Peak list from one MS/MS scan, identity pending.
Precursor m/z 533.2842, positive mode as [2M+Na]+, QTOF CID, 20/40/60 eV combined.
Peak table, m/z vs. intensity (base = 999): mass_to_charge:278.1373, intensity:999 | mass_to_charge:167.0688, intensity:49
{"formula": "C13H21NO4", "name": "2-{1-[2-(oxan-2-yl)acetyl]pyrrolidin-2-yl}acetic acid", "smiles": "O=C(O)CC1CCCN1C(=O)CC1CCCCO1"}
